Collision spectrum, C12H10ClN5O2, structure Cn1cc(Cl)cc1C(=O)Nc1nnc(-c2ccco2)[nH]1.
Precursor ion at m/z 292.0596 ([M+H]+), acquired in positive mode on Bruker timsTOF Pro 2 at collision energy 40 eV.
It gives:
78.0342	5	C5H4N+
86.9999	7
114.0112	17	C5H5ClN+
142.0061	100	C6H5ClNO+
Ion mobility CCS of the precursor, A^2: 164.2
